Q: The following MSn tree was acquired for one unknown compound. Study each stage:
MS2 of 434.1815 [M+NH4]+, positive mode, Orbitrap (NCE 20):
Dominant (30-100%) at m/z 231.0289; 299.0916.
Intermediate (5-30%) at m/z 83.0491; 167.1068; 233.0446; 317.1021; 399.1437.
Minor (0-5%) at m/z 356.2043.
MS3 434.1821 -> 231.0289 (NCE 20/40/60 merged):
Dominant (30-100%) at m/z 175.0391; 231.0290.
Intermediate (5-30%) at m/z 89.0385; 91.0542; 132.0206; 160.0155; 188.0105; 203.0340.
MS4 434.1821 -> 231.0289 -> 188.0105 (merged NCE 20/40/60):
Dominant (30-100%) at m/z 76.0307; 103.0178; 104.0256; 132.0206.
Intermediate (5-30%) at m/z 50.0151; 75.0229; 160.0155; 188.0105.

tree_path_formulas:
C22H28NO8+ -(C10H21NO3)-> C12H7O5+ -(C2H3O)-> C10H4O4+
FORMULA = C22H24O8
NAME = [3-Hydroxy-1-(4-methoxy-7-oxofuro[3,2-g]chromen-9-yl)oxy-3-methylbutan-2-yl] (E)-2-methylbut-2-enoate
SMILES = O=c1ccc2c(OC)c3ccoc3c(OCC(OC(=O)C(C)=CC)C(C)(C)O)c2o1
